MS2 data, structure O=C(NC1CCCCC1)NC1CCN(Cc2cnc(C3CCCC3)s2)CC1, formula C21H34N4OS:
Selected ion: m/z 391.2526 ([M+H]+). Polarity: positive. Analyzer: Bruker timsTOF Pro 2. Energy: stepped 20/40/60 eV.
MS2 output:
mass/charge	relative abundance
77.0394	2
79.0551	4
88.0221	4
98.0066	41
100.0224	6
105.0706	2
124.0226	8
132.0818	4
133.0895	5
149.0430	8
154.0695	2
166.0697	100
266.1695	12
292.1486	90
391.2530	89
